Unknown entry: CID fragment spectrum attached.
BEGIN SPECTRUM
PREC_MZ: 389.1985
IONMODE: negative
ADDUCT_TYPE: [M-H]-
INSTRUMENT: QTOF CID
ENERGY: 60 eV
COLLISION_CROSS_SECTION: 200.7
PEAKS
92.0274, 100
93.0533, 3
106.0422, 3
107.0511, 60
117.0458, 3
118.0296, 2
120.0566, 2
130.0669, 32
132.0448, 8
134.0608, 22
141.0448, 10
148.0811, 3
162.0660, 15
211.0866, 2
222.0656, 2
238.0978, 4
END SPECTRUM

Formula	C23H26N4O2
Name	3-(3-cyclopropyl-4-methyl-1-phenyl-1H-pyrazol-5-yl)-1-[(3-methoxyphenyl)methyl]-1-methylurea
Smiles	C(=O)(Nc1c(C)c(C2CC2)nn1-c1ccccc1)N(C)Cc1cccc(OC)c1
